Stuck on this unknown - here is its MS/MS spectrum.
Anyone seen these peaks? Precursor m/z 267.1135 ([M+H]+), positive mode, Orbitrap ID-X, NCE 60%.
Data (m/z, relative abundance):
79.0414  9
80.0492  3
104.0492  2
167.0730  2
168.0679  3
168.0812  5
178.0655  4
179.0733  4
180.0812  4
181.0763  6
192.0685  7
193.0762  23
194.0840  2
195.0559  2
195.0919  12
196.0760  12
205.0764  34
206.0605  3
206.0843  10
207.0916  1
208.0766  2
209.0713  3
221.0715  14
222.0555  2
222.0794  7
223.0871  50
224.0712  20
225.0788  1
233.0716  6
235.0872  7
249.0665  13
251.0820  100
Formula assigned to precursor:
C16H15N2O2+
Identify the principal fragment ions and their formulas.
251.0820 C15H11N2O2+; 224.0712 C14H10NO2+; 223.0871 C14H11N2O+; 205.0764 C14H9N2+; 193.0762 C13H9N2+
Fragment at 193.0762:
C13H9N2+
Best-fit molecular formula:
C16H14N2O2
Enter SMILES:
COc1ccc(C=C(C#N)c2cccnc2)cc1OC
